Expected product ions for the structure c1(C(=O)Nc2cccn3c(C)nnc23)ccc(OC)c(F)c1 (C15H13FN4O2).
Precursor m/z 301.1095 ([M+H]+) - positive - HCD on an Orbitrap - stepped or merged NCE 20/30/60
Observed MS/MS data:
ms2 = [(95.0490,5),(123.0352,4),(151.0427,22),(153.0344,72),(153.0462,10),(227.0491,10),(228.0570,5),(240.0807,27),(242.0724,29),(268.0756,8),(283.0990,100),(301.1092,96)]
